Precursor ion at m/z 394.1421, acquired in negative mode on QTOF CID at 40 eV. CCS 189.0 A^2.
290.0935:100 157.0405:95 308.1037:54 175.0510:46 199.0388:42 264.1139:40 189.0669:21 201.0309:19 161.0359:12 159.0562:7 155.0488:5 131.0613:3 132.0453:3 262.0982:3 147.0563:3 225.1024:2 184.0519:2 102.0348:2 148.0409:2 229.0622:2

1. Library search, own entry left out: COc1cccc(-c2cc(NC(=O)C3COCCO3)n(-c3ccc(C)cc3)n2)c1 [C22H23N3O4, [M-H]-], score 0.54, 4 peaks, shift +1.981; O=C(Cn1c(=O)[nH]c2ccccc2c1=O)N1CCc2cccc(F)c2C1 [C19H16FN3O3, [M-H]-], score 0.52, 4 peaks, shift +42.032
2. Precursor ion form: [M-H]-
3. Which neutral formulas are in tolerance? C12H23F2N9S2 (+2.0 ppm), C21H21N3O5 (+3.2 ppm), C16H27F2N3O2S2 (-4.8 ppm), C14H21F4N7S (-5.4 ppm), C15H30N3O3PS2 (+7.0 ppm); 124 CHNOPSFCl formulas within 10 ppm
4. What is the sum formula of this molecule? C21H21N3O5
5. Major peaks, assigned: 308.1037 C17H14N3O3-, 290.0935 C17H12N3O2-, 264.1139 C16H14N3O-, 201.0309 C10H5N2O3-, 199.0388 C12H7O3-, 175.0510 C9H7N2O2-, 161.0359 C8H5N2O2-, 157.0405 C9H5N2O-
6. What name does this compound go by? methyl 3-[N-benzyl-2-(2,4-dioxo-1,2,3,4-tetrahydroquinazolin-3-yl)acetamido]propanoate
7. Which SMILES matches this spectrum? COC(=O)CCN(Cc1ccccc1)C(=O)Cn1c(=O)[nH]c2ccccc2c1=O
